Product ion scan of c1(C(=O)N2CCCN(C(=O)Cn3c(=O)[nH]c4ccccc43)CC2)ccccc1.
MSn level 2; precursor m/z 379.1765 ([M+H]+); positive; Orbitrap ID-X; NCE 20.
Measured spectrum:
intense, > 30 %: 205.1338 [C12H17N2O+],379.1765 [C21H23N4O3+]
moderate, 5–30 %: 105.0336 [C7H5O+],147.0555 [C8H7N2O+],175.0505 [C9H7N2O2+]
